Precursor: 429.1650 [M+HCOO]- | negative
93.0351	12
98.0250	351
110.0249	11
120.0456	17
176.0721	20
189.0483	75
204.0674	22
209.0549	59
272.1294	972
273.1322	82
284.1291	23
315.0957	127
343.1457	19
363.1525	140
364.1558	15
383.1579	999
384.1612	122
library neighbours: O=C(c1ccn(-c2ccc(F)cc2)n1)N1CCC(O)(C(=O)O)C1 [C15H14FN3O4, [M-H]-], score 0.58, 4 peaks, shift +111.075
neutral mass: 384.1661
formula: C19H23F3N2O3
smiles: O=C(NCc1ccccc1OC1CCCC1)C1CC(=O)N(CC(F)(F)F)C1
instrument: Bruker timsTOF Pro 2
collision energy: 20/40/60 eV combined
ccs: 198.6
